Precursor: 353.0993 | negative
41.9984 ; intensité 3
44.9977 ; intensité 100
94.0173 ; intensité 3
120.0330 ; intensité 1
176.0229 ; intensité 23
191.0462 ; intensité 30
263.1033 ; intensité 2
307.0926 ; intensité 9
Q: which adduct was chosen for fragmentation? [M+HCOO]-
Formula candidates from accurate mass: C10H12F4N6O (+0.7 ppm), C14H16N2O6 (+0.8 ppm), C11H20ClF3O4 (+2.8 ppm), C8H17F4N4O2P (-4.6 ppm); 27 CHNOPSFCl formulas within 5 ppm
Which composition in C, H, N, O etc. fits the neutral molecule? C14H16N2O6
Fragment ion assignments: 191.0462 C9H7N2O3-, 176.0229 C8H4N2O3-, 44.9977 CHO2-
Do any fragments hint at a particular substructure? 41.9984 = cyanate
Best-matching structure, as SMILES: COc1c2n(cc(C(=O)O)c1=O)CC1OCCC(C)N1C2=O
Which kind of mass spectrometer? Orbitrap ID-X, MSn scans merged into one pseudo-MS2
Which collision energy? merged NCE 15/20/40/60
